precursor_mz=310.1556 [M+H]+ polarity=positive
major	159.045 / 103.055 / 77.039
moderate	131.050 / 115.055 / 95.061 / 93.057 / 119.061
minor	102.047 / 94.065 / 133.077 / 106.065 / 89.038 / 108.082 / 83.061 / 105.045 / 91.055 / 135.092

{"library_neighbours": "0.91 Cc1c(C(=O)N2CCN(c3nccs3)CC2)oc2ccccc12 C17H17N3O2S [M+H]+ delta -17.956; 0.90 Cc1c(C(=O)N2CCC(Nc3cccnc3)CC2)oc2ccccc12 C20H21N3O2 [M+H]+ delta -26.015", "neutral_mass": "309.1477", "formula": "C18H19N3O2", "precursor_ion": "C18H20N3O2+", "fragments": "159.045 C10H7O2+; 131.050 C9H7O+; 119.061 C7H7N2+; 115.055 C9H7+; 103.055 C8H7+; 95.061 C5H7N2+; 93.057 C6H7N+; 77.039 C6H5+", "smiles": "Cc1c(C(=O)N2CCCC2c2cnn(C)c2)oc2ccccc12", "instrument": "Bruker timsTOF Pro 2", "collision_energy": "60 eV", "ccs": "250.4"}
